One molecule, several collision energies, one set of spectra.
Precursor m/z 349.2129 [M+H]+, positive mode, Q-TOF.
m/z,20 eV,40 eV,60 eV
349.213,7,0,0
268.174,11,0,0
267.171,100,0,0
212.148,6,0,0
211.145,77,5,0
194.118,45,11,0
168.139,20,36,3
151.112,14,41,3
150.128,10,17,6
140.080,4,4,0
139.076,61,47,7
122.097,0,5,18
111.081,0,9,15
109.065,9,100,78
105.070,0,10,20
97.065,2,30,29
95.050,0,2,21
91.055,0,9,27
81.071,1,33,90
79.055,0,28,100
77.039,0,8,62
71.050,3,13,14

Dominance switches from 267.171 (C14H23N2O3+) to 79.055 (C6H7+) across the collision energy range.
1. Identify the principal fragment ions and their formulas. 267.171 C14H23N2O3+; 211.145 C11H19N2O2+; 194.118 C11H16NO2+; 168.139 C10H18NO+; 151.112 C10H15O+; 150.128 C10H16N+; 139.076 C8H11O2+; 122.097 C8H12N+
2. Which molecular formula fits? C19H28N2O4
3. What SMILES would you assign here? COCC(NC(=O)N1CC2(CCC2)C1C1CCCO1)c1ccc(C)o1
